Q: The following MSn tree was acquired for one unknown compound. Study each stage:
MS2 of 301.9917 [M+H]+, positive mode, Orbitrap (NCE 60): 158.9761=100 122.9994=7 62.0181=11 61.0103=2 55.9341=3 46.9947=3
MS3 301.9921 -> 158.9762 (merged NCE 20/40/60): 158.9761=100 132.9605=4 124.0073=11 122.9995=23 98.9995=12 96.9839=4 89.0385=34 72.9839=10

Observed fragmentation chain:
C11H10Cl2N3OS+ -(C4H5N3OS)-> C7H5Cl2+
Chemical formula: C11H9Cl2N3OS. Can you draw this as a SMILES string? Clc1cc(Cl)ccc1CSc1nc(=O)c(C)n[nH]1.
